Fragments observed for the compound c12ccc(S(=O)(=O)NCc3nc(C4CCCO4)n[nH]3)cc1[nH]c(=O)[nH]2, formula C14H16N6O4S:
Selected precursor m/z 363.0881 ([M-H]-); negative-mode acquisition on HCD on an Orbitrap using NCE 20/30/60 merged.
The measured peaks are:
m/z 41.9981; 41 | 77.9651; 68 | 79.9807; 75 | 120.0565; 42 | 131.0249; 48 | 133.0405; 40 | 148.0515; 159 | 212.0134; 999 | 229.0397; 119 | 333.0775; 29 | 345.0771; 29 | 363.0876; 330.
